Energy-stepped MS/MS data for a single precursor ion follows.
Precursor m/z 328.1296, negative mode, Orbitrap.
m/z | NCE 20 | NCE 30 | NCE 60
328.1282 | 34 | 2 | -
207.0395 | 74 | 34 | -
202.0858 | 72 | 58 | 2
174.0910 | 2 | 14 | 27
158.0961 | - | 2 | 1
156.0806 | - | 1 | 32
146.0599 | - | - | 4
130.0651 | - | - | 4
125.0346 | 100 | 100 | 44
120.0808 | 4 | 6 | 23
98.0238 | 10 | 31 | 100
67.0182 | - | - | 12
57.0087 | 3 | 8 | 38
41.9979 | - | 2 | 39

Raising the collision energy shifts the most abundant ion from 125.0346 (C5H5N2O2-) to 98.0238 (C4H4NO2-).
Adduct	[M-H]-
Fragments	207.0395 C9H7N2O4-; 202.0858 C12H12NO2-; 174.0910 C11H12NO-; 156.0806 C11H10N-; 125.0346 C5H5N2O2-; 120.0808 C8H10N-; 98.0238 C4H4NO2-; 67.0182 C4H3O-
Formula	C17H19N3O4
Name	N-(2,4-dimethylphenyl)-4-[2-(2-furoyl)hydrazino]-4-oxobutanamide
Smiles	Cc1ccc(NC(=O)CCC(=O)NNC(=O)c2ccco2)c(C)c1
